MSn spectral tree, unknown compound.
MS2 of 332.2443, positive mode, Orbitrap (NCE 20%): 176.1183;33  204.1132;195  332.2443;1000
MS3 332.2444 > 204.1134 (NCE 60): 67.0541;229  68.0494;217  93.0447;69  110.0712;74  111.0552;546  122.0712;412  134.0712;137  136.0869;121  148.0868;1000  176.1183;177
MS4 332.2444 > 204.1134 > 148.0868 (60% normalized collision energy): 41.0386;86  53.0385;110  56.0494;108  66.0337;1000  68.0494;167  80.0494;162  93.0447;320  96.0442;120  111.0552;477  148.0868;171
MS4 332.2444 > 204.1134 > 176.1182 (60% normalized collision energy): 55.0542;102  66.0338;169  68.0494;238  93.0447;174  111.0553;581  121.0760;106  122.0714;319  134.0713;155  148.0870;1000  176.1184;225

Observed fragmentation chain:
C18H30N5O+ -(C7H16N2)-> C11H14N3O+ -(C3H4O)-> C8H10N3+
C18H30N5O+ -(C7H16N2)-> C11H14N3O+ -(CO)-> C10H14N3+
Adduct: [M+H]+
Formula: C18H29N5O
Name: 4-METHYL-2-[3-(4-PROPYLPIPERAZINE-1-CARBONYL)PIPERIDIN-1-YL]PYRIMIDINE
Smiles: c1cc(C)nc(N2CCCC(C(=O)N3CCN(CCC)CC3)C2)n1
